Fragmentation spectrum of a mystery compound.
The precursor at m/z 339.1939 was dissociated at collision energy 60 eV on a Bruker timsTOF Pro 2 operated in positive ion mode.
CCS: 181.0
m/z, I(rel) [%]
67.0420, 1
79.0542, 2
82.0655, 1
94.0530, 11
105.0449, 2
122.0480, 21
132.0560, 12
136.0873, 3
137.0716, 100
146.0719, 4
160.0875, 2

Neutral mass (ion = [M+H]+): 339.1939 - 1.0073 = 338.1866 Da.
Formula: C18H22N6O, +3.3 ppm, RDBE 11 (one of 34 candidates at 10 ppm).
Proposed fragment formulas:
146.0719 C8H8N3+, loss of C10H15N3O
137.0716 C7H9N2O+, loss of C11H14N4
136.0873 C7H10N3+, loss of C11H13N3O
132.0560 C7H6N3+, loss of C11H17N3O
94.0530 C5H6N2+, loss of C13H17N4O
Pieces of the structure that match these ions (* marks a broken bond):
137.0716 *C(=O)c1cc(C(C)C)[nH]n1
Taken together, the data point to CC(C)c1cc(C(=O)N2CCCN(c3ncccc3C#N)CC2)n[nH]1 (C18H22N6O).
